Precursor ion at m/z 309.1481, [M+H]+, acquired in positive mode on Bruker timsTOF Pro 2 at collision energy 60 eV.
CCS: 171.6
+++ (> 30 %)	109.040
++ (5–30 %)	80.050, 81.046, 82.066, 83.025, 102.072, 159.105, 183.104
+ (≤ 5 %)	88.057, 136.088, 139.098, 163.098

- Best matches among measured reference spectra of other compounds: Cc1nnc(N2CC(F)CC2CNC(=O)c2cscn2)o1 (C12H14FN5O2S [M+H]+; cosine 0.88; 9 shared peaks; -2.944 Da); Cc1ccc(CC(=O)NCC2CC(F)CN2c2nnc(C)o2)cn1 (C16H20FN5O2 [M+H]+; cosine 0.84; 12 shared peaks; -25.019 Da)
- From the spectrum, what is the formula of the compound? C13H17FN6O2
- Precursor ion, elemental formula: C13H18FN6O2+
- Which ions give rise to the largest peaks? 159.105 C6H12FN4+; 102.072 C5H9FN+; 82.066 C5H8N+
- Detected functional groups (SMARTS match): amide, pyrrolidine, imidazole
- Enter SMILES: Cc1nc(C(=O)NCC2CC(F)CN2c2nnc(C)o2)c[nH]1
